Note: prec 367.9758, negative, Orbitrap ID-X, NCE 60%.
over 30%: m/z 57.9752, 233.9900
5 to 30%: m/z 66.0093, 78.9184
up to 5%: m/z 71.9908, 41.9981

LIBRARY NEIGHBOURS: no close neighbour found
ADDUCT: [M-H]-
FORMULA: C14H12ClN3OS3
GROUPS: amide, thioether, benzene ring, thiazole, aryl chloride
NAME: N-[4-(4-chlorophenyl)-1,3-thiazol-2-yl]-2-(4,5-dihydro-1,3-thiazol-2-ylsulfanyl)acetamide
SMILES: O=C(CSC1=NCCS1)Nc1nc(-c2ccc(Cl)cc2)cs1
